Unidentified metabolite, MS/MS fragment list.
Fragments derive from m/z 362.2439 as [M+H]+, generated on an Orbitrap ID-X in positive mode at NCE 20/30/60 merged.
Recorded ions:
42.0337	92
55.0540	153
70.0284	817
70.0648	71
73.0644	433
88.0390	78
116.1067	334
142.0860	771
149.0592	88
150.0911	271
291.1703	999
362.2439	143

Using [M+H]+, the arithmetic 362.2439 - 1.0073 gives 361.2366 Da for M.
There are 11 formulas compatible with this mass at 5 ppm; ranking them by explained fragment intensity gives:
C20H31N3O3 +0.2 ppm, 100%
C13H31N9OS -1.7 ppm, 96%
C17H32FN3O4 -2.9 ppm, 91%
C18H36NO4P -4.4 ppm, 91%
C13H31N9OS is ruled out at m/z 88.0390, a fragment that C20H31N3O3 explains as C3H6NO2+.
best_formula=C20H31N3O3 ppm_error=+0.2 rdbe=7
Peak-by-peak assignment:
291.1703 C16H23N2O3+, loss of pyrrolidine (C4H9N)
150.0911 C9H12NO+, loss of C11H20N2O2
142.0860 C7H12NO2+, loss of C13H20N2O
116.1067 C6H14NO+, loss of C14H18N2O2
88.0390 C3H6NO2+, loss of C17H26N2O
73.0644 C4H9O+, loss of C16H23N3O2
70.0284 C3H4NO+, loss of C17H28N2O2
55.0540 C4H7+, loss of C16H25N3O3
42.0337 C2H4N+, loss of C18H28N2O3
Product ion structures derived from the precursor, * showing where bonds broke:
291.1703 *C(CNC(=O)N1CCOC(C)(C)C1)c1ccc(OC)cc1
150.0911 *NCC(*)c1ccc(OC)cc1
142.0860 *C(=O)N1CCOC(C)(C)C1
116.1067 *N1CCOC(C)(C)C1
The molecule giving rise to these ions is COc1ccc(C(CNC(=O)N2CCOC(C)(C)C2)N2CCCC2)cc1 (C20H31N3O3).
